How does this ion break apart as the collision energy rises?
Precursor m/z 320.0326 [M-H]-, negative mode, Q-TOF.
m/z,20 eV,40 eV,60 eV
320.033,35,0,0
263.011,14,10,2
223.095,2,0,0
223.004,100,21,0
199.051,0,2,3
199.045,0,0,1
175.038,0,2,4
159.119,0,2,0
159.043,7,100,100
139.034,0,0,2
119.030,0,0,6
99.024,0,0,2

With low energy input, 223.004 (C8H6F3O2S-) is the prominent product ion; with high energy input, 159.043 (C8H6F3-) is.
{"fragments": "223.004 C8H6F3O2S-, 159.043 C8H6F3-", "formula": "C11H10F3N3O3S", "name": "4-methyl-N-(5-methyl-1,2,4-oxadiazol-3-yl)-3-(trifluoromethyl)benzene-1-sulfonamide", "smiles": "Cc1nc(NS(=O)(=O)c2ccc(C)c(C(F)(F)F)c2)no1"}
